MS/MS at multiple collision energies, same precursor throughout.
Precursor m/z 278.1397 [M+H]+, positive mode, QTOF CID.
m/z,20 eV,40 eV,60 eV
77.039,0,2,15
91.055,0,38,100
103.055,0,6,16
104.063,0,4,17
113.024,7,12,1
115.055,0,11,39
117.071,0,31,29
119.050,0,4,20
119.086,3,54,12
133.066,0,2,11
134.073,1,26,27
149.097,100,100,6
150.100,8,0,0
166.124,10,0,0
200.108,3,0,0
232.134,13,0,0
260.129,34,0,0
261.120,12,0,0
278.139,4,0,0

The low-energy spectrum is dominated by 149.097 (C10H13O+), the high-energy spectrum by 91.055 (C7H7+).
Q: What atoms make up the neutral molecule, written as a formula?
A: C15H19NO4
Q: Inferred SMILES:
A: COc1cc(CCNC(=O)C2CC2C(=O)O)ccc1C
